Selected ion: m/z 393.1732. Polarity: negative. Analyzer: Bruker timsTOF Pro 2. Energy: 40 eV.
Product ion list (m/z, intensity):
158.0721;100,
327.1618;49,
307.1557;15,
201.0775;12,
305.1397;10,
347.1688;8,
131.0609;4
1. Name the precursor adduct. [M+HCOO]-
2. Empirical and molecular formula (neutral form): C18H22F2N4O
3. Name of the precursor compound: N-[2-(4,4-difluorocyclohexyl)ethyl]-5-(1-methyl-1H-pyrazol-4-yl)pyridine-3-carboxamide
4. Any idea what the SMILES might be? Cn1cc(-c2cncc(C(=O)NCCC3CCC(F)(F)CC3)c2)cn1
